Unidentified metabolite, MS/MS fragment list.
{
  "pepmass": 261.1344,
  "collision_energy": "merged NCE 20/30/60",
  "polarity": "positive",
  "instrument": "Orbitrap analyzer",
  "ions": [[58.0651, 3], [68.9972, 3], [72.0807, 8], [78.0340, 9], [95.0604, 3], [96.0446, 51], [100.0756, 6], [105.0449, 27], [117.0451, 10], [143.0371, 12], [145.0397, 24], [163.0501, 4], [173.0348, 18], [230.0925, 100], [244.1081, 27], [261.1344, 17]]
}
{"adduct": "[M+H]+", "formula": "C13H16N4O2", "smiles": "c1c(-c2ccccn2)noc1C(=O)NCC(C)NC"}
